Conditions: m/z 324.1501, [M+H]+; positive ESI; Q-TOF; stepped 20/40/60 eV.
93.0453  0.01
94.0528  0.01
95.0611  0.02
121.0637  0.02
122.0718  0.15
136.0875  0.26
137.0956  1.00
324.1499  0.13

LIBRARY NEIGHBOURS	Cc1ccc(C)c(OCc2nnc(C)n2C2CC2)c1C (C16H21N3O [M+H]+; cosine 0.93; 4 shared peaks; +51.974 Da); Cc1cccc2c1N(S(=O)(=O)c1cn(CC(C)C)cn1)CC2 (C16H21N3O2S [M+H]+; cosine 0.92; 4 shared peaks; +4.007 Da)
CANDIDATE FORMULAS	C11H19F6N3O (-1.3 ppm), C14H21N5O2S (+3.8 ppm), C10H21N5O7 (-3.9 ppm); 36 CHNOPSFCl formulas within 10 ppm
FORMULA	C14H21N5O2S
NAME	N-[5-(dimethylamino)pyridin-2-yl]-1-(2-methylpropyl)-1H-imidazole-4-sulfonamide
SMILES	CC(C)Cn1cnc(S(=O)(=O)Nc2ccc(N(C)C)cn2)c1
